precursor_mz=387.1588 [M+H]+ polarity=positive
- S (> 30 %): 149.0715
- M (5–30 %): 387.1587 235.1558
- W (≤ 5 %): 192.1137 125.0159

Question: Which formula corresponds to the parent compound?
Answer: C20H23ClN4O2
Question: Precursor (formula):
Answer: C20H24ClN4O2+
Question: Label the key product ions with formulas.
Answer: 235.1558 C12H19N4O+; 192.1137 C10H14N3O+; 149.0715 C8H9N2O+
Question: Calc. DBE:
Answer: 11
Question: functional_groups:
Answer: amide, benzene ring, piperazine, pyrazole, aryl chloride
Question: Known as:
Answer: 2-(4-chlorophenyl)-1-[4-(4,5,6,7-tetrahydro-2H-indazole-3-carbonyl)piperazin-1-yl]ethan-1-one
Question: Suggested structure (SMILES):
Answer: c1cc(Cl)ccc1CC(=O)N1CCN(C(=O)c2[nH]nc3c2CCCC3)CC1
Question: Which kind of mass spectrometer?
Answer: Bruker timsTOF Pro 2
Question: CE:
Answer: 20/40/60 eV combined
Question: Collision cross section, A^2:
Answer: 182.9
